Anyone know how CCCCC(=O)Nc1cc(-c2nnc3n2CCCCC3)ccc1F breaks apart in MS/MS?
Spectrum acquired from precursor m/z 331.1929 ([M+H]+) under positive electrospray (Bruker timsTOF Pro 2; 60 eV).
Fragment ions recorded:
intense, over 30% at m/z 192.0809 / 137.0513 / 205.0888 [C10H10FN4+].
moderate, 5 to 30% at m/z 247.1355 [C13H16FN4+] / 163.0667 / 191.0727 [C9H8FN4+] / 152.0621 / 151.0545.
CCS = 185.1
